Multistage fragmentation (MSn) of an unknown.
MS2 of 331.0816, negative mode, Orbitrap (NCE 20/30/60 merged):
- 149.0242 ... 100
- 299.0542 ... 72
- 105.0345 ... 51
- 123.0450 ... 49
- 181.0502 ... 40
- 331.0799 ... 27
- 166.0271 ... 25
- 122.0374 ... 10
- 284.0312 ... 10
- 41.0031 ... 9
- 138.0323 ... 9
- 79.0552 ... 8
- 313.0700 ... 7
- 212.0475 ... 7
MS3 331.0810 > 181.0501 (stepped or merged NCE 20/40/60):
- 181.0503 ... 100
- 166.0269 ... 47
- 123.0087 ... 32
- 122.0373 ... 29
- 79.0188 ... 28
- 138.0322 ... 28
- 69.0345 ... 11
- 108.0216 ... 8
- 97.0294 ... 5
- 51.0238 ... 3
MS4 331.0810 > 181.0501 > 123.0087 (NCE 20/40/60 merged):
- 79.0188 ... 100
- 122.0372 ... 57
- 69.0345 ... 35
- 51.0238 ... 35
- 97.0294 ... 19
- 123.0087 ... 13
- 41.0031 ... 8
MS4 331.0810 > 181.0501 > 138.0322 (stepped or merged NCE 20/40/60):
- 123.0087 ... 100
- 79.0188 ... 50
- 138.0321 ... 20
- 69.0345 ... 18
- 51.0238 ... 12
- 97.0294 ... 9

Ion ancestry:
C17H15O7- -(C8H6O3)-> C9H9O4- -(C3H6O)-> C6H3O3-
C17H15O7- -(C8H6O3)-> C9H9O4- -(C2H3O)-> C7H6O3-
{"adduct": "[M-H]-", "formula": "C17H16O7", "class": "Benzophenones", "smiles": "O=C(c1c(O)cc(C)cc1O)c1c(O)cc(OC)cc1C(=O)OC", "name": "Isosulochrin"}
